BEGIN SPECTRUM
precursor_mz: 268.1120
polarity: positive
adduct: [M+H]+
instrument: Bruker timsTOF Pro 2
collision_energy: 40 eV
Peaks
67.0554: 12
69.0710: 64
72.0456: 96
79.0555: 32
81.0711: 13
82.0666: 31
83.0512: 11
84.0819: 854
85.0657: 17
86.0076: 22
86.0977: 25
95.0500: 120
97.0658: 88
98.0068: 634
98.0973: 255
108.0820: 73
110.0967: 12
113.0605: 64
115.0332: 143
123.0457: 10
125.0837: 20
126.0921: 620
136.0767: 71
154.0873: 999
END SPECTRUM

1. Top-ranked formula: C12H17N3O2S
2. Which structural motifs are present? amide, lactam, thiazole
3. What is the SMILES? C(NC(=O)C1CCCCN(C)C1=O)c1nccs1
